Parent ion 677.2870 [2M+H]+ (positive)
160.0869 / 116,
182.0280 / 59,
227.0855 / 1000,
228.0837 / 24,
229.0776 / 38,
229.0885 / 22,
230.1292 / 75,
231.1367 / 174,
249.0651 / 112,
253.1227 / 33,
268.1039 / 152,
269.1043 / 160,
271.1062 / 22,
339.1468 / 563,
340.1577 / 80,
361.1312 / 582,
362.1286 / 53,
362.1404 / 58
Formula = C15H22N4O3S
Name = N,N,2-trimethyl-5-{[(5-propyl-1,2,4-oxadiazol-3-yl)methyl]amino}benzene-1-sulfonamide
Smiles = c1cc(NCc2noc(CCC)n2)cc(S(=O)(=O)N(C)C)c1C
Instrument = Bruker timsTOF Pro 2
Collision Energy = 20/40/60 eV combined
